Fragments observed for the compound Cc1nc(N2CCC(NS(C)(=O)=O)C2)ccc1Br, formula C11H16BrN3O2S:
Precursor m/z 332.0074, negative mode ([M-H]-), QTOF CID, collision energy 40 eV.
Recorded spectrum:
strong (>30%): 78.9193 [Br-] 78.9860 [CH3O2S-] 93.9970 [CH4NO2S-]
medium (5-30%): 63.9628 [O2S-] 78.9734 [HNO2S-] 134.0272 [C4H8NO2S-] 198.9873 [C7H8BrN2-] 316.9862 [C10H12BrN3O2S-] 332.0079 [C11H15BrN3O2S-]
weak (<5%): 184.9721 [C6H6BrN2-]
Collision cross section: 172.6
